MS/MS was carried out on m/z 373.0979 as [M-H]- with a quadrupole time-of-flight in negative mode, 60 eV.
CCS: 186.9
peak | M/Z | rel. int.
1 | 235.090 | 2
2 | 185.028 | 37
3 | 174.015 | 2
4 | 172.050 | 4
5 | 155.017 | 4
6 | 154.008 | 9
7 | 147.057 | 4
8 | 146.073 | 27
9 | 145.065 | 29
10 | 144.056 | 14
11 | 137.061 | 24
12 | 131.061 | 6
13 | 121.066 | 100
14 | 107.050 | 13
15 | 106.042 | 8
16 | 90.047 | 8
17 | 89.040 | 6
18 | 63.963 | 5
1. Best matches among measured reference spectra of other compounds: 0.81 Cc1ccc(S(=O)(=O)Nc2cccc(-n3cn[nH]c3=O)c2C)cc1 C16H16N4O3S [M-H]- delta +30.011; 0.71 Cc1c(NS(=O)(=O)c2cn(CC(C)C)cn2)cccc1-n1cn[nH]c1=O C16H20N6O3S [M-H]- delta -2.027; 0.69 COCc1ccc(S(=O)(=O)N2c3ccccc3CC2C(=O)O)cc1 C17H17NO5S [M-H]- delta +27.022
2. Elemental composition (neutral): C17H18N4O4S
3. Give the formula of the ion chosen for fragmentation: C17H17N4O4S-
4. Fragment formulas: 185.028 C8H9O3S-; 146.073 C8H8N3-; 144.056 C8H6N3-; 121.066 C8H9O-; 107.050 C7H7O-
5. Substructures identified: methoxy, aniline nitrogen, sulfonamide, benzene ring
6. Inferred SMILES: O=c1[nH]ncn1-c1cccc(NS(=O)(=O)c2cccc(COC)c2)c1C
7. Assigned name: 3-(methoxymethyl)-N-[2-methyl-3-(5-oxo-4,5-dihydro-1H-1,2,4-triazol-4-yl)phenyl]benzene-1-sulfonamide
